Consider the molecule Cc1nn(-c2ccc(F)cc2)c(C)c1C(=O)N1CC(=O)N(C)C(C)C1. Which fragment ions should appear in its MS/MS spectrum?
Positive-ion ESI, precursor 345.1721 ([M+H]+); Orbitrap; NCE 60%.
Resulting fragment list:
42.034; 0.07 C2H4N+
67.018; 0.07 C4H3O+
70.065; 0.12 C4H8N+
72.080; 0.09 C4H10N+
127.086; 0.15 C6H11N2O+
136.056; 0.12
148.055; 0.22
217.077; 1.00 C12H10FN2O+
